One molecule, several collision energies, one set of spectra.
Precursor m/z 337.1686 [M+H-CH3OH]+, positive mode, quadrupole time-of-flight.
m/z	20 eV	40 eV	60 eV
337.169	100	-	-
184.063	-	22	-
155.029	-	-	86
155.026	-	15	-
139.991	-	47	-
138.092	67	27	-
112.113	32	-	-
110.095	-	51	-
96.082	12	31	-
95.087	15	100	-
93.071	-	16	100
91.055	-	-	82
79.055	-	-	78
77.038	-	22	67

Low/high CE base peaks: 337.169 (C18H26ClN2O2+) / 93.071 (C7H9+).
Question: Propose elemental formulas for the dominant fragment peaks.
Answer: 184.063 C11H8N2O+; 155.026 C8H8ClO+; 138.092 C8H12NO+; 112.113 C7H14N+; 110.095 C7H12N+; 95.087 C7H11+; 93.071 C7H9+; 91.055 C7H7+
Question: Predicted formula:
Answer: C19H29ClN2O3
Question: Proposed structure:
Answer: CCOc1ccc(Cl)cc1CCNC(=O)N1CCCC(C)(OC)CC1
